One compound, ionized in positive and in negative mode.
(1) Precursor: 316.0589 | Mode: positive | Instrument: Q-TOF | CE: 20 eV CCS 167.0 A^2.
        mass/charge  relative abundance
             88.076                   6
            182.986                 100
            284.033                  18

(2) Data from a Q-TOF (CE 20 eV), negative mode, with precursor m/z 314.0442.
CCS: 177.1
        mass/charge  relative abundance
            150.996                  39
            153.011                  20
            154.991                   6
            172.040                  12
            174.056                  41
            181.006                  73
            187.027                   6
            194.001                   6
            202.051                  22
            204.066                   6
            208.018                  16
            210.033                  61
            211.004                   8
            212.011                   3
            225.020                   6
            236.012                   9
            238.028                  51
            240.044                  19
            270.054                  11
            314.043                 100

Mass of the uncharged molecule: 315.0516 from 316.0589 as [M+H]+, 315.0515 from 314.0442 as [M-H]-.
So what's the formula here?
C13H14ClNO6
Peak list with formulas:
from the [M-H]- precursor, 238.028 C11H9ClNO3-; 210.033 C10H9ClNO2-; 202.051 C11H8NO3-; 174.056 C10H8NO2-; 150.996 C8H4ClO-
Name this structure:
2-[1-(7-chloro-1,3-dioxaindan-5-yl)-N-(2-methoxyethyl)formamido]acetic acid
Identify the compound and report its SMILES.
COCCN(CC(=O)O)C(=O)c1cc(Cl)c2c(c1)OCO2
